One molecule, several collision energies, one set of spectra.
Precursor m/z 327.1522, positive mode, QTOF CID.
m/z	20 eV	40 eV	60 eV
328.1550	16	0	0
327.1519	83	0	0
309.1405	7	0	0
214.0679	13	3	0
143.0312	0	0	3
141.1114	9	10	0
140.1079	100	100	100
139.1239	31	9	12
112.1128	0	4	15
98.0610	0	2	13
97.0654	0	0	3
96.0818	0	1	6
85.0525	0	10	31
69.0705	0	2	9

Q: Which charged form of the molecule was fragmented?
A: [M+H]+
Q: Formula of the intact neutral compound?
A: C16H20F2N2O3
Q: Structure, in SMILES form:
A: N(CCN1CCCCCC1=O)C(=O)COc1cc(F)ccc1F
